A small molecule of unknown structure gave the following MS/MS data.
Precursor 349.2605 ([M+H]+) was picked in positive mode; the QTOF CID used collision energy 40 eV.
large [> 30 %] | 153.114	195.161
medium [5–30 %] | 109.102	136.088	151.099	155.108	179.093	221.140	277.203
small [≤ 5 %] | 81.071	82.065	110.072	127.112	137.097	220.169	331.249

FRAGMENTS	277.203 C15H25N4O+, 195.161 C10H19N4+, 179.093 C8H11N4O+, 155.108 C9H15O2+, 153.114 C7H13N4+, 151.099 C7H11N4+, 136.088 C7H10N3+, 109.102 C8H13+
FORMULA	C19H32N4O2
RDBE	6
SMILES	CC(C)C1OCCCC1C(=O)N1CCC(c2nncn2C(C)C)CC1
